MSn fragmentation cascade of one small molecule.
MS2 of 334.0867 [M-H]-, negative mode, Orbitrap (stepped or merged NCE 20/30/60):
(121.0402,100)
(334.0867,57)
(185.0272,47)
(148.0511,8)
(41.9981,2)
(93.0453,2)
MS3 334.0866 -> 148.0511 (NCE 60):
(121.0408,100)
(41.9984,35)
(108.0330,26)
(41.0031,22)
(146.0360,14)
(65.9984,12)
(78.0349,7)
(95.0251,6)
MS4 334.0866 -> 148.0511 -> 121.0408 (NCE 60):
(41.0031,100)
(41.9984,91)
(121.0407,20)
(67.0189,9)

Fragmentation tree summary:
C15H16N3O4S- -(C8H10O3S)-> C7H6N3O- -(CHN)-> C6H5N2O-
formula: C15H17N3O4S
name: 6-(2-methoxy-5-methylbenzenesulfonyl)-3H,4H,5H,6H,7H,8H-pyrido[4,3-d]pyrimidin-4-one
smiles: COc1ccc(C)cc1S(=O)(=O)N1CCc2nc[nH]c(=O)c2C1
